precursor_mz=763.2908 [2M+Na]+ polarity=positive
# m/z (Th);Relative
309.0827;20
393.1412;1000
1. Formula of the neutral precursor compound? C18H21F3N2O3
2. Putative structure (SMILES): OC1(CC(=O)NC2CCN(c3ccccc3C(F)(F)F)C2=O)CCCC1
3. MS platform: Bruker timsTOF Pro 2
4. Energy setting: 20/40/60 eV combined
5. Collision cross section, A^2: 252.4
